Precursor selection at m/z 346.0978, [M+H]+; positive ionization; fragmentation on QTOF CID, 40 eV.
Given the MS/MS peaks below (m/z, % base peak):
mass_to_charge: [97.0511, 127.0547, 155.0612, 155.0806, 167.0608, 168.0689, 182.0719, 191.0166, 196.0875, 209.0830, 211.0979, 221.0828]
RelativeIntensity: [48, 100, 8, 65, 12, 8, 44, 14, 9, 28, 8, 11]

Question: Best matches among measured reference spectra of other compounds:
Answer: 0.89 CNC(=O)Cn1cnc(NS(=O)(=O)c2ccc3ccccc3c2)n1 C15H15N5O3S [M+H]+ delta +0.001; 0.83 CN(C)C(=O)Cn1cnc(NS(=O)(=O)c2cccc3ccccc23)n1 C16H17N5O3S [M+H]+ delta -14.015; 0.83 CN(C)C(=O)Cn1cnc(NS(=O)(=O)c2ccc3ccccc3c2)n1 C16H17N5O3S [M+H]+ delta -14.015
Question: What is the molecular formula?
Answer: C15H15N5O3S
Question: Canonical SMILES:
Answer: CNC(=O)Cn1cnc(NS(=O)(=O)c2cccc3ccccc23)n1
